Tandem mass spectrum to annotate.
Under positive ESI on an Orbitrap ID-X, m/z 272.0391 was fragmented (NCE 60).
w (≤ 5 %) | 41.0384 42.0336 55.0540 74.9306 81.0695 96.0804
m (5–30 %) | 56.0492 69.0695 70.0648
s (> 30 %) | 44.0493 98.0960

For [M+H]+ the neutral molecule weighs 272.0391 - 1.0073 = 271.0318.
Elemental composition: C10H14BrN3O, -0.7 ppm, RDBE 5.
My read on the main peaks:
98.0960 C6H12N+, loss of C4H3BrN2O
70.0648 C4H8N+, loss of C6H7BrN2O
69.0695 C5H9+, loss of C5H6BrN3O
56.0492 C3H6N+, loss of C7H9BrN2O
44.0493 C2H6N+, loss of C8H9BrN2O
So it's O(CC1CCCNC1)c1ncc(Br)cn1, which fits C10H14BrN3O.
